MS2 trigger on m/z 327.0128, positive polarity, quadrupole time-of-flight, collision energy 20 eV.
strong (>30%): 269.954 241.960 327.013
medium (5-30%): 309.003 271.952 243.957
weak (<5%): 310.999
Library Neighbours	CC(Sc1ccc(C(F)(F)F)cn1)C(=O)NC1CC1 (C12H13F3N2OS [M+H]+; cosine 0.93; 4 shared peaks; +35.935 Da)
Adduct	[M+H]+
Formula	C14H12Cl2N2OS
Fragments	309.003 C14H11Cl2N2S+, 269.954 C11H6Cl2NOS+, 241.960 C10H6Cl2NS+
Smiles	O=C(Cc1csc(-c2ccc(Cl)cc2Cl)n1)NC1CC1
